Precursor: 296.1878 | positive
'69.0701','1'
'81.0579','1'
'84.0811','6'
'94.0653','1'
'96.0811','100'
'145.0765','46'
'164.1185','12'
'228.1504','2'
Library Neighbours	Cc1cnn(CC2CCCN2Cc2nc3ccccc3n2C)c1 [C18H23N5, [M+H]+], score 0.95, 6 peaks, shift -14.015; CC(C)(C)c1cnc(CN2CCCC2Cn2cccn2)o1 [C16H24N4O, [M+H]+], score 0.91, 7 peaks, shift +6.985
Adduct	[M+H]+
Candidate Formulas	C17H21N5 (+2.8 ppm), C9H25N7O2S (+5.0 ppm), C14H25N5S (-8.6 ppm); 14 CHNOPSFCl formulas within 10 ppm
Formula	C17H21N5
Precursor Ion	C17H22N5+
Fragments	164.1185 C9H14N3+; 145.0765 C9H9N2+; 96.0811 C6H10N+; 84.0811 C5H10N+
Groups	tertiary amine, benzene ring, pyrrolidine, imidazole, pyrazole
Smiles	Cn1c(CN2CCCC2Cn2cccn2)nc2ccccc21
Instrument	Bruker timsTOF Pro 2
Collision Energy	40 eV
Ccs	167.0
